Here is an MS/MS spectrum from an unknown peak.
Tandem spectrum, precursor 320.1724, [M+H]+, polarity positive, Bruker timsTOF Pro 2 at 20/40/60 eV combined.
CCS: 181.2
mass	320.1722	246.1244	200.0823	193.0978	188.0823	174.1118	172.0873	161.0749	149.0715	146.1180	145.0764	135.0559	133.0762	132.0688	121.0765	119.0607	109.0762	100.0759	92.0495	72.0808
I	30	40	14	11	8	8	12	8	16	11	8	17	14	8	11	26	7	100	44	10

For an [M+H]+ ion, the uncharged species has mass 320.1724 - 1.0073 = 319.1651 Da.
21 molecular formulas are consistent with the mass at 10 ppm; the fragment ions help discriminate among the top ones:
C12H22FN5O4 -1.4 ppm, 64%
C15H21N5O3 +2.1 ppm, 98%
C9H22N9O2P +5.4 ppm, 96%
C10H19F2N9O -9.2 ppm, 72%
C13H20F3N5O +9.8 ppm, 79%
Scoring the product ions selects C15H21N5O3 (mass error +2.1 ppm, RDBE 8).
The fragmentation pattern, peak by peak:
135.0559 C7H7N2O+, loss of C8H15N3O2
119.0607 C7H7N2+, loss of C8H15N3O3
109.0762 C6H9N2+, loss of C9H13N3O3
92.0495 C6H6N+, loss of C9H16N4O3
Bond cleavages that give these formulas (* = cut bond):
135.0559 *C(=O)Nc1cc(C)ccn1
109.0762 *Nc1cc(C)ccn1
92.0495 *c1cc(C)ccn1
The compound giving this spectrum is 1-(2,2-diethoxyethyl)-N-(4-methylpyridin-2-yl)-1H-1,2,3-triazole-4-carboxamide, C15H21N5O3, SMILES c1cc(C)cc(NC(=O)c2cn(CC(OCC)OCC)nn2)n1.
